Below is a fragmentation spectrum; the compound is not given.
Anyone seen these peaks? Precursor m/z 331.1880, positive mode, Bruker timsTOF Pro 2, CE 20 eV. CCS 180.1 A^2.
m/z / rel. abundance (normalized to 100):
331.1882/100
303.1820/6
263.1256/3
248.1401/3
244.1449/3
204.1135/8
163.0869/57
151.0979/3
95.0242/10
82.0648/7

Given [M+H]+, one obtains M = 331.1880 - 1.0073 = 330.1807 Da.
We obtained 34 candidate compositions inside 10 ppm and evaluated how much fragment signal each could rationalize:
C16H22N6O2 +0.9 ppm, 100%
C11H23ClN10 +3.5 ppm, 100%
C14H21F3N6 +8.3 ppm, 97%
Fragments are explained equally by C16H22N6O2 and C11H23ClN10; identified formula C16H22N6O2 (+0.9 ppm, RDBE 9).
Interpreting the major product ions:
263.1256 C11H15N6O2+, loss of C5H8
248.1401 C13H18N3O2+, loss of C3H5N3
204.1135 C11H14N3O+, loss of C5H9N3O
163.0869 C9H11N2O+, loss of C7H12N4O
95.0242 C4H3N2O+, loss of C12H20N4O
82.0648 C5H8N+, loss of C11H15N5O2
Result: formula C16H22N6O2, SMILES O=C(c1ccn(C2CCCC2)n1)N1CCC(O)(Cn2ccnn2)C1
